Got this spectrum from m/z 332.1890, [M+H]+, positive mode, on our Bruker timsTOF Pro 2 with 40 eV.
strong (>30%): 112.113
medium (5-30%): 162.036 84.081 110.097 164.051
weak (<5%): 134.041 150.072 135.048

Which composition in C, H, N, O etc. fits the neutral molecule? C17H22FN5O
Proposed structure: CCN1CCC(N(C)C(=O)c2cn(-c3ccc(F)cc3)nn2)CC1
Name: N-(1-ethylpiperidin-4-yl)-1-(4-fluorophenyl)-N-methyl-1H-1,2,3-triazole-4-carboxamide
